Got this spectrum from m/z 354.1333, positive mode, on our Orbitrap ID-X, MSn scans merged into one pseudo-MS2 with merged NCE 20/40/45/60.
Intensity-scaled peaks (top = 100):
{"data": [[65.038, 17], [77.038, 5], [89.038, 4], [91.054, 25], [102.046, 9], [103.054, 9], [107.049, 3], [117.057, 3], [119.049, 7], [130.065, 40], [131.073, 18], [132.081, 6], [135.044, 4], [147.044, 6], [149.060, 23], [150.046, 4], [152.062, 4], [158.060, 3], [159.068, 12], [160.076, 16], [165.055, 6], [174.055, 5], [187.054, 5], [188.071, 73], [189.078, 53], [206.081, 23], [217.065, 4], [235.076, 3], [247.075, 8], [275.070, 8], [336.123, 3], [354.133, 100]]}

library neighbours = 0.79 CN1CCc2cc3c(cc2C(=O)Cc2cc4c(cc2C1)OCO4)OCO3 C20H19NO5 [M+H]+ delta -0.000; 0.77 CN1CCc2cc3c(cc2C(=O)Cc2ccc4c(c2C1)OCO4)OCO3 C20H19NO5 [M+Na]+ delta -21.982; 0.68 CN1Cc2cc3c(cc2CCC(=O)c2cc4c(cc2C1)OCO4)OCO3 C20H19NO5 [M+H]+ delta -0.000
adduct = [M]+
formula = C20H20NO5+
precursor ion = C20H20NO5+
fragments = 189.078 C11H11NO2+; 188.071 C11H10NO2+; 149.060 C9H9O2+; 130.065 C9H8N+; 91.054 C7H7+
groups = alcohol, quaternary ammonium, benzene ring
smiles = C[N+]12CCc3cc4c(cc3C1(O)Cc1ccc3c(c1C2)OCO3)OCO4
name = Hydroprotopine
